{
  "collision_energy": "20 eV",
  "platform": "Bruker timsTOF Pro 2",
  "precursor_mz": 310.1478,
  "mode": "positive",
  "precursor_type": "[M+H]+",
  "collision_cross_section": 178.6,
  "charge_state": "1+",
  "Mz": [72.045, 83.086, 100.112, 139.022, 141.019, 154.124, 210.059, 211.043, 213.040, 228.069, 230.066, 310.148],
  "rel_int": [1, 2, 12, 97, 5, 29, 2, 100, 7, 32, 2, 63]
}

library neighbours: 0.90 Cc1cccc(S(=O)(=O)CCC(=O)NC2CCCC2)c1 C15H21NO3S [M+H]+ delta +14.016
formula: C16H23NO3S
name: N-cyclohexyl-3-(4-methylbenzenesulfonyl)propanamide
smiles: Cc1ccc(S(=O)(=O)CCC(=O)NC2CCCCC2)cc1
